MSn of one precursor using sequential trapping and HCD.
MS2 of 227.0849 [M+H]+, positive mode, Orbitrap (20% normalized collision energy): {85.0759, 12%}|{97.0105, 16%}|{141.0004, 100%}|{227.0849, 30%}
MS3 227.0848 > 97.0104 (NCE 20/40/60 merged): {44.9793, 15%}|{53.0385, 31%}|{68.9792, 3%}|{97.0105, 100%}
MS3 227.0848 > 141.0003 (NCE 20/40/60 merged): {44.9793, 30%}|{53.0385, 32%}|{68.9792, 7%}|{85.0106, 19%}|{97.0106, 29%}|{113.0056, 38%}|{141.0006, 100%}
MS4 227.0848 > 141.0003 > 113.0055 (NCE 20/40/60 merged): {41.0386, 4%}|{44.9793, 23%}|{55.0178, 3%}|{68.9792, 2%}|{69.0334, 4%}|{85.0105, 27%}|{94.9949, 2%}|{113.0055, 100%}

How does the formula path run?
C10H15N2O2S+ -(C5H10N2O2)-> C5H5S+
C10H15N2O2S+ -(C4H10N2)-> C6H5O2S+ -(CO)-> C5H5OS+
1. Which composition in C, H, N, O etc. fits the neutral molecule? C10H14N2O2S
2. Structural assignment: O=C(O)c1ccc(CN2CCNCC2)s1
